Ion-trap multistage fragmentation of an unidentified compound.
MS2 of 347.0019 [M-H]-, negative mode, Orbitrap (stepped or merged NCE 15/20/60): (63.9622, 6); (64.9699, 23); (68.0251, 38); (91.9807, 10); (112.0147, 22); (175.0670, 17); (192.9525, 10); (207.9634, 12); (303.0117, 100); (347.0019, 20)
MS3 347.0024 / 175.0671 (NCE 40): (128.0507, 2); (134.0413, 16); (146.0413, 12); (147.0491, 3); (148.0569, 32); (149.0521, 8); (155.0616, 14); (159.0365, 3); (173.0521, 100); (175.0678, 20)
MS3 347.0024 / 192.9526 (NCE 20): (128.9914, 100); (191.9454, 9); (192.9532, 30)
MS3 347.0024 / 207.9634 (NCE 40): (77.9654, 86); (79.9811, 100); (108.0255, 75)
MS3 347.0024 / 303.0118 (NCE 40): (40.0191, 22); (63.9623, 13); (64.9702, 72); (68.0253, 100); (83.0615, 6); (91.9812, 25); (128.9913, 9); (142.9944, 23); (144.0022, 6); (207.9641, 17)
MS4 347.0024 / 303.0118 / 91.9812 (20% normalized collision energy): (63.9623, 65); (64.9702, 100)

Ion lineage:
C11H9ClFN4O4S-, minus CO2 gives C10H9ClFN4O2S-, minus C9H7ClFN3 gives CH2NO2S-
Formula: C11H10ClFN4O4S
Annotated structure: O=C(O)c1cn(CCNS(=O)(=O)c2ccc(F)c(Cl)c2)nn1
